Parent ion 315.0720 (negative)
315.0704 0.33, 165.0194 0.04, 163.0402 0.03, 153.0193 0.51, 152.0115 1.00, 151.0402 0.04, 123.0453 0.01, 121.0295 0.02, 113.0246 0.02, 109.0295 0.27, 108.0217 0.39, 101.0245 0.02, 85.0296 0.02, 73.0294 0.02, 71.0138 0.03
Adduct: [M-H]-
Formula: C13H16O9
Groups: carboxylic acid, phenol, alcohol, glycoside, benzene ring
Smiles: O=C(O)c1cc(OC2OC(CO)C(O)C(O)C2O)ccc1O
Name: 5-(beta-D-glucopyranosyloxy)-2-hydroxybenzoic acid
Instrument: Orbitrap ID-X
Collision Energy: NCE 30
